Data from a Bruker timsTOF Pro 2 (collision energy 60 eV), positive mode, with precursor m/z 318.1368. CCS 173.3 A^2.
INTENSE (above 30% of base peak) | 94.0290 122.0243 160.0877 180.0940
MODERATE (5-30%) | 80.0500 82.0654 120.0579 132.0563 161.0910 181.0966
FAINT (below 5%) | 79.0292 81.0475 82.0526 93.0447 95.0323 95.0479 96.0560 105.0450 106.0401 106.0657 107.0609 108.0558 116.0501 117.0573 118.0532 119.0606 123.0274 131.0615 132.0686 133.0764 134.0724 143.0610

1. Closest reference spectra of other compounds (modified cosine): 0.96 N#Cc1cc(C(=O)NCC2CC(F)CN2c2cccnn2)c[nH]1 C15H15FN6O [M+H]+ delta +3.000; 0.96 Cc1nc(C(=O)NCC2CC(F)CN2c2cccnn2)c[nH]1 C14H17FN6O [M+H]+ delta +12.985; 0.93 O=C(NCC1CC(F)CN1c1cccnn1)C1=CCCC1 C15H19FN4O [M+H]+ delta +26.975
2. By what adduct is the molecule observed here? [M+H]+
3. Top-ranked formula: C15H16FN5O2
4. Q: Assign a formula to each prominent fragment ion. 180.0940 C9H11FN3+, 122.0243 C6H4NO2+, 94.0290 C5H4NO+
5. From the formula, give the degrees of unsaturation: 10
6. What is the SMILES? O=C(NCC1CC(F)CN1c1cccnn1)c1ccc(O)nc1
